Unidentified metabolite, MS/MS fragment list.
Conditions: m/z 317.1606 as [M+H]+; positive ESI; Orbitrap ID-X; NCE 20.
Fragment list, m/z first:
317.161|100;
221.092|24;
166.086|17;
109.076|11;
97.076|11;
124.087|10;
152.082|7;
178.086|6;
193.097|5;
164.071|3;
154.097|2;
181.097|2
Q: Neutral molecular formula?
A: C16H20N4O3
Q: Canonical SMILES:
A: COc1ccc(C=NNC(=O)Cn2nc(C)cc2C)c(OC)c1
Q: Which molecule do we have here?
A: N'-(2,4-dimethoxybenzylidene)-2-(3,5-dimethyl-1H-pyrazol-1-yl)acetohydrazide
